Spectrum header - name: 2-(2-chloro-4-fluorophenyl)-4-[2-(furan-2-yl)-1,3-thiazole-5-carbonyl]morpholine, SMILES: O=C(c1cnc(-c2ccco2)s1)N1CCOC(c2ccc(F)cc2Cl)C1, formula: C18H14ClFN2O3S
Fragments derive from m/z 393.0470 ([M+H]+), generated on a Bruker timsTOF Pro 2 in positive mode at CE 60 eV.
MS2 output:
strong (>30%): 110.9910 124.0224 143.0068 150.0019 152.0175
medium (5-30%): 80.0502 94.0295 109.0454 [C7H6F+] 122.0069 123.0147 123.9987 151.0093 155.0069 157.0222 [C8H7ClF+] 178.0308 [C9H5FNO2+] 180.0094
Collision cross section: 188.1
